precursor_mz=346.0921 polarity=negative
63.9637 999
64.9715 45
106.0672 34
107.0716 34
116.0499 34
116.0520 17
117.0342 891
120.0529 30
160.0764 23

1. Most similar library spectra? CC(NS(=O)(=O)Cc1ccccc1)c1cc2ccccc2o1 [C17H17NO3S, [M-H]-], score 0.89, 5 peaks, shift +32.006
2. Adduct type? [M-H]-
3. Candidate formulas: C18H18FNO3S (+0.7 ppm), C15H17ClF3N3O (-5.3 ppm), C18H21NO2S2 (-5.7 ppm), C13H21N3O4S2 (+5.8 ppm), C10H15ClFN9O2 (-7.9 ppm); 81 CHNOPSFCl formulas within 10 ppm
4. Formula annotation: C18H18FNO3S
5. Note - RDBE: 10
6. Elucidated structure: Cc1ccc(CS(=O)(=O)NC(C)c2cc3ccccc3o2)c(F)c1
7. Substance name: N-[1-(1-benzofuran-2-yl)ethyl]-1-(2-fluoro-4-methylphenyl)methanesulfonamide
8. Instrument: Bruker timsTOF Pro 2
9. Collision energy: 60 eV
10. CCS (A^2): 178.9
